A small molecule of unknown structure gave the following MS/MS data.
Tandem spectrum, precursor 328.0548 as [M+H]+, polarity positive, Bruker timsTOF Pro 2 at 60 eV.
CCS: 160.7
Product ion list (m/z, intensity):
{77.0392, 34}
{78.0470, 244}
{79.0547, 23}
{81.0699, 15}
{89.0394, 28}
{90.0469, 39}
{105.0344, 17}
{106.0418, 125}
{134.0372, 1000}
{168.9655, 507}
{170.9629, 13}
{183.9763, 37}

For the [M+H]+ case the neutral comes to 328.0548 - 1.0073 = 327.0475 Da.
Elemental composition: C14H18BrNO3, +1.6 ppm, RDBE 6.
Which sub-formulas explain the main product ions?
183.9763 C7H7BrN+, loss of C7H12O3
168.9655 C7H6Br+, loss of C7H13NO3
134.0372 C8H6O2+, loss of C6H13BrNO
106.0418 C7H6O+, loss of C7H13BrNO2
90.0469 C7H6+, loss of C7H13BrNO3
78.0470 C6H6+, loss of C8H13BrNO3
77.0392 C6H5+, loss of C8H14BrNO3; phenyl
Fragment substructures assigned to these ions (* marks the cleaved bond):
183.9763 *NC(*)c1ccccc1Br
168.9655 *C(*)c1ccccc1Br
134.0372 *c1ccccc1C(*)C(=O)O
78.0470 *c1ccccc1*
So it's O=C(O)C(NCC1CCCOC1)c1ccccc1Br, which fits C14H18BrNO3.
